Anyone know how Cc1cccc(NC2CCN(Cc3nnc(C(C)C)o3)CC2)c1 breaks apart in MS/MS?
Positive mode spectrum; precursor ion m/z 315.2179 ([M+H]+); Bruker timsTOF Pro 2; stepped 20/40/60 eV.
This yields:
- S [over 30%]: 203.155 [C13H19N2+], 160.113 [C11H14N+]
- M [5 to 30%]: 315.219 [C18H27N4O+], 96.082 [C6H10N+], 208.145 [C11H18N3O+], 145.090 [C10H11N+], 144.082 [C10H10N+], 132.082 [C9H10N+]
- W [up to 5%]: 130.066 [C9H8N+], 131.074 [C9H9N+], 108.081 [C7H10N+], 91.055 [C7H7+]
CCS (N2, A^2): 180.5
